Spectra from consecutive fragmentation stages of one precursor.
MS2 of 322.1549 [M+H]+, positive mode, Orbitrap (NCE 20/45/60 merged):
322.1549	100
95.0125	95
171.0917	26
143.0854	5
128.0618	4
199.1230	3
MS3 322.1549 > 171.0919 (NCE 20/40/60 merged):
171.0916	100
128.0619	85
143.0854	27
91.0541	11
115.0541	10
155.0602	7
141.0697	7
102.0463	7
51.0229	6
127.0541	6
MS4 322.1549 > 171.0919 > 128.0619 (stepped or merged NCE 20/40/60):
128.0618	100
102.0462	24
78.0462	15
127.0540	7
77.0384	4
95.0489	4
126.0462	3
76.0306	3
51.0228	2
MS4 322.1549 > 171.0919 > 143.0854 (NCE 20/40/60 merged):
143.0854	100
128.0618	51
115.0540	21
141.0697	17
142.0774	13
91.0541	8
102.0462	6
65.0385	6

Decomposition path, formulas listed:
C19H20N3O2+ -(C8H9NO2)-> C11H11N2+ -(CH3N2)-> C10H8+
C19H20N3O2+ -(C8H9NO2)-> C11H11N2+ -(N2)-> C11H11+
Formula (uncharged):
C19H19N3O2
Propose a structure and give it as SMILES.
Cc1cccc(-c2cc3n(n2)CCCN(C(=O)c2ccoc2)C3)c1
